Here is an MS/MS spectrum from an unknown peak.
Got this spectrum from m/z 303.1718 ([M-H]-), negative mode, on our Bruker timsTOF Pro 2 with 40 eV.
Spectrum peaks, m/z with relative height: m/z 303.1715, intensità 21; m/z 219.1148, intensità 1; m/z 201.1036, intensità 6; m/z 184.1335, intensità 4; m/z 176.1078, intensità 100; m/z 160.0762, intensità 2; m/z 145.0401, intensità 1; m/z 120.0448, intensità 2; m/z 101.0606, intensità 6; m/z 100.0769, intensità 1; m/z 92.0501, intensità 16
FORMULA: C17H24N2O3
SMILES: C(NC(=O)c1ccccc1NC(=O)C(C)(C)C)C1CCOC1
